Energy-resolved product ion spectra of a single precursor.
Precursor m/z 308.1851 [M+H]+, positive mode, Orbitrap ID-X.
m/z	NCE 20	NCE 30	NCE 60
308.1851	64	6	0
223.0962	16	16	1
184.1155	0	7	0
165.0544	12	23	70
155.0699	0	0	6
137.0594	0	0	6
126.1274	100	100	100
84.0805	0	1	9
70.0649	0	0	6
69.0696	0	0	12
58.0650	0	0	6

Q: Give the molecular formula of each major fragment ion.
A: 223.0962 C12H15O4+, 165.0544 C9H9O3+, 126.1274 C8H16N+, 69.0696 C5H9+
Q: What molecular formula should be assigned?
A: C17H25NO4
Q: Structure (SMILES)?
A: COc1ccc(C(=O)OC(C)CN2CCCCC2)cc1OC
Q: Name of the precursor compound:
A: 1-methyl-2-(1-piperidinyl)ethyl 3,4-dimethoxybenzoate
